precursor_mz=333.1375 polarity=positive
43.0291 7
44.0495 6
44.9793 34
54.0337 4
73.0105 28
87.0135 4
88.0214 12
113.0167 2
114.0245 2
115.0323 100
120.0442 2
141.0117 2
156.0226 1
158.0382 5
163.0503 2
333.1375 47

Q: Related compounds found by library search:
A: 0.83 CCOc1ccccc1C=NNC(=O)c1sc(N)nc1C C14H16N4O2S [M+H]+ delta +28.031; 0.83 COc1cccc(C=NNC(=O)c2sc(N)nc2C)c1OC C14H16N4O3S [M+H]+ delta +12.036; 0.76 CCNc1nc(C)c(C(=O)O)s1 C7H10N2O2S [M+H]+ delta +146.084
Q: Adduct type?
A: [M+H]+
Q: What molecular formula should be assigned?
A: C16H20N4O2S
Q: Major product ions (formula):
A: 158.0382 C5H8N3OS+; 115.0323 C4H7N2S+; 43.0291 CH3N2+
Q: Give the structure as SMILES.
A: CCCCOc1ccc(C=NNC(=O)c2sc(N)nc2C)cc1
Q: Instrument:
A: Orbitrap ID-X, MSn scans merged into one pseudo-MS2
Q: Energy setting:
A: stepped or merged NCE 20/40/45/60
